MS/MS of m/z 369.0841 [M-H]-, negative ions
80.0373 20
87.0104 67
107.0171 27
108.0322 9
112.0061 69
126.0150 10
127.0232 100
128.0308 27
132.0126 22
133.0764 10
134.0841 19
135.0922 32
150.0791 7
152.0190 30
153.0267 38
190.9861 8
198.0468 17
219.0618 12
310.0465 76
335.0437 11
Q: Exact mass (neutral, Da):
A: 370.0911
Q: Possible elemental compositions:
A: C15H16F2N4O3S (+0.7 ppm), C16H23N2O2PS2 (-6.7 ppm), C14H24Cl2N2O3S (+7.9 ppm); 144 CHNOPSFCl formulas within 10 ppm
Q: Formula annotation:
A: C15H16F2N4O3S
Q: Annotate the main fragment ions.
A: 310.0465 C13H10F2N3O2S-; 153.0267 C7H3F2N2-; 135.0922 C8H11N2-
Q: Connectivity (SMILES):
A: CC1CCCc2nc(S(=O)(=O)Nc3cc(F)c(F)cc3C(N)=O)cn21
Q: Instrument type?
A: Bruker timsTOF Pro 2
Q: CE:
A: 60 eV
Q: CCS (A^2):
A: 190.7
